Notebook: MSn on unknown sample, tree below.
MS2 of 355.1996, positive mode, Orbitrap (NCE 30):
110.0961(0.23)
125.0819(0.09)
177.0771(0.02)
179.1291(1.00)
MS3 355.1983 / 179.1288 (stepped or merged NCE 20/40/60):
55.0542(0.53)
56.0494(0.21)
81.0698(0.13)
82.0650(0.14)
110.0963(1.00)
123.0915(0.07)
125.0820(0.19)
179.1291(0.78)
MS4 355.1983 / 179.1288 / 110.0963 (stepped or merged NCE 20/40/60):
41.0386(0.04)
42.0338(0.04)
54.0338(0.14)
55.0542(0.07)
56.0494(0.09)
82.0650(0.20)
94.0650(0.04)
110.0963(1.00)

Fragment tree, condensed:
C17H23N8O+, minus C8H8N4O gives C9H15N4+, minus C2H3N3 gives C7H12N+
adduct	[M+H]+
formula	C17H22N8O
smiles	Cn1cc(-c2cnc(OC3CCN(CCn4nccn4)CC3)nc2)cn1
